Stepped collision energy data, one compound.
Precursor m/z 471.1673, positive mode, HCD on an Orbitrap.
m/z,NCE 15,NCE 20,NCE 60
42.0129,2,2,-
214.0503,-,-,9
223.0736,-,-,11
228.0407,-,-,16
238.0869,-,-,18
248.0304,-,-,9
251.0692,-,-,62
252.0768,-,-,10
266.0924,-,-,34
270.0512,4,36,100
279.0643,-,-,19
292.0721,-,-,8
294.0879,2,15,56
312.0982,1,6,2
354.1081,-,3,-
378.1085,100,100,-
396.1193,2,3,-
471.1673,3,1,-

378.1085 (C20H16N3O5+) rules the low-energy spectrum, and 270.0512 (C13H8N3O4+) rules the high-energy one.
adduct: [M+H]+
fragments: 378.1085 C20H16N3O5+; 270.0512 C13H8N3O4+; 252.0768 C14H10N3O2+; 251.0692 C16H11O3+; 238.0869 C15H12NO2+; 228.0407 C11H6N3O3+; 223.0736 C13H9N3O+
formula: C26H22N4O5
smiles: COc1ccc(C2CC(c3c(O)cc(C)oc3=O)=Nc3c(C(=O)Nc4ccccc4)cnn32)cc1
